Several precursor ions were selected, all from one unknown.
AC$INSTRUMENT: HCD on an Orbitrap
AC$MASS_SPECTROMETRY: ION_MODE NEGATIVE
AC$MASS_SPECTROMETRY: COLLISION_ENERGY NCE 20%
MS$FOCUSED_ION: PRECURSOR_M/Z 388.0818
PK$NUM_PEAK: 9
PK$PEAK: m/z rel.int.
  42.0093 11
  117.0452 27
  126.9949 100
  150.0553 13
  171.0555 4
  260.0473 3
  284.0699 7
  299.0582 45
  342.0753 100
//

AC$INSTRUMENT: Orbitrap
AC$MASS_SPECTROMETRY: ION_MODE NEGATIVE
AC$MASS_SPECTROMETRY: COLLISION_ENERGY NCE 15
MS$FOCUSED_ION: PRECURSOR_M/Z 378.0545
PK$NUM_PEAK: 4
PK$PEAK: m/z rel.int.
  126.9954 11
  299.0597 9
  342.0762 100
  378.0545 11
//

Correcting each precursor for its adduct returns 343.0836 from 388.0818 as [M+HCOO]-, 343.0851 from 378.0545 as [M+Cl]-.
{"formula": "C16H14ClN5O2", "fragments": "from the [M+HCOO]- precursor, 342.0753 C16H13ClN5O2-, 126.9949 C6H4ClO-", "smiles": "O=C(COc1ccc(Cl)cc1)NCc1nnnn1-c1ccccc1"}
